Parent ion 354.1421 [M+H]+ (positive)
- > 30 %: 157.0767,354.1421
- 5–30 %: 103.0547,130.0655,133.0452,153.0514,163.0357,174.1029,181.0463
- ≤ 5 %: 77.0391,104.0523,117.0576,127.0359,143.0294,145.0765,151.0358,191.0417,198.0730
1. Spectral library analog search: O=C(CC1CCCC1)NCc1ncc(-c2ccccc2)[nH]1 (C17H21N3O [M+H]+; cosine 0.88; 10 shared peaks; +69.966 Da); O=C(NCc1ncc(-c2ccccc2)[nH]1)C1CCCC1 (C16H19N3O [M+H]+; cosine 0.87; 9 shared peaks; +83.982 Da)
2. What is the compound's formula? C20H17F2N3O
3. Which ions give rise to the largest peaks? 181.0463 C10H7F2O+; 174.1029 C10H12N3+; 163.0357 C10H5F2+; 153.0514 C9H7F2+; 145.0765 C9H9N2+; 133.0452 C9H6F+; 127.0359 C7H5F2+; 103.0547 C8H7+
4. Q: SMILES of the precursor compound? O=C(NCc1ncc(-c2ccccc2)[nH]1)C1CC1c1ccc(F)c(F)c1
5. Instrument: Bruker timsTOF Pro 2
6. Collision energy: 20/40/60 eV combined
7. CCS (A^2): 193.4
